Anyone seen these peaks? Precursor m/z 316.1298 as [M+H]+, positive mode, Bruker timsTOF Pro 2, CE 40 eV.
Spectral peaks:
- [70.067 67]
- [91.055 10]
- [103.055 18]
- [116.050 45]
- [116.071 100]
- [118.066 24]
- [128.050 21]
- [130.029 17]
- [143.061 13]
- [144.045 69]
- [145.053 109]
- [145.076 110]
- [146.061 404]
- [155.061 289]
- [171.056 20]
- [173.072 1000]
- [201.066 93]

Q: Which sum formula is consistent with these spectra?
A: C16H17N3O4
Q: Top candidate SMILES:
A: Cn1nc(CC(=O)N2CCCC2C(=O)O)c2ccccc2c1=O
